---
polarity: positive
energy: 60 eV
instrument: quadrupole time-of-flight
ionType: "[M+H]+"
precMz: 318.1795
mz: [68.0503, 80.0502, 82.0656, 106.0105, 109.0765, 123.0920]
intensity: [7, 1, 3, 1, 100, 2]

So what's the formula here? C15H22F3N3O
Which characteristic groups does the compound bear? amide, pyrazole, trifluoromethyl
Identify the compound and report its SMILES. Cc1nn(C)cc1CCC(=O)N(CC(F)(F)F)C1CCCC1
